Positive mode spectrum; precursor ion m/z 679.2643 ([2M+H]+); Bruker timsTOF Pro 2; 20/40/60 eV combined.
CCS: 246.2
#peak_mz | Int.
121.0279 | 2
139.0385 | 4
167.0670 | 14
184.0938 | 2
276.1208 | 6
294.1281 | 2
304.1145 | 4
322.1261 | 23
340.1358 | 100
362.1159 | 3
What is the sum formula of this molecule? C17H19F2NO4
Major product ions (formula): 340.1358 C17H20F2NO4+; 304.1145 C17H16F2NO2+; 167.0670 C10H9F2+
Substructures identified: amide, alcohol, benzene ring, aryl fluoride
SMILES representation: O=C(C1=CC(O)C(O)C(O)C1)N1CC(Cc2ccc(F)c(F)c2)C1
